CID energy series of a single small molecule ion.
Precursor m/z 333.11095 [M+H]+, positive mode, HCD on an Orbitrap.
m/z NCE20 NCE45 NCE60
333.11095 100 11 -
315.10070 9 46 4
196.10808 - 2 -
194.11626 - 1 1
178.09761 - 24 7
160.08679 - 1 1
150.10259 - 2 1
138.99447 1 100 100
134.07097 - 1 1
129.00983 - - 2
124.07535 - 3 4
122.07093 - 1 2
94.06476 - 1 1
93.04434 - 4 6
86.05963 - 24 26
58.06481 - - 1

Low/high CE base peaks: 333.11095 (C16H18ClN4O2+) / 138.99447 (C7H4ClO+).
1. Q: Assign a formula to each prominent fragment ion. 315.10070 C16H16ClN4O+, 178.09761 C9H12N3O+, 138.99447 C7H4ClO+, 86.05963 C4H8NO+
2. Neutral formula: C16H17ClN4O2
3. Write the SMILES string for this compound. c1cccc(Cl)c1C(=O)NCc1nccc(N2CCOCC2)n1
